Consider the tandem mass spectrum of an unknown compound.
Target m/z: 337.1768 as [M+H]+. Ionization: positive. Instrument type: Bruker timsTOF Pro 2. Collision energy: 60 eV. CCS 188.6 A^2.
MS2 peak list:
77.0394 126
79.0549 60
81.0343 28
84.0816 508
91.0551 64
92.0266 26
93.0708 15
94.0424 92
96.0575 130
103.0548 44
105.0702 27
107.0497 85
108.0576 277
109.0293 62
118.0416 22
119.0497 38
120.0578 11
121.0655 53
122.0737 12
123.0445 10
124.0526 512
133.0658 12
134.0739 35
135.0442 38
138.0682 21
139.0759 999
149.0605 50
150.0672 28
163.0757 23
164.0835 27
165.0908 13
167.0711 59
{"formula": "C17H24N2O5", "smiles": "COc1ccc(C(CC(=O)O)NC(=O)CN2CCCC2)cc1OC"}
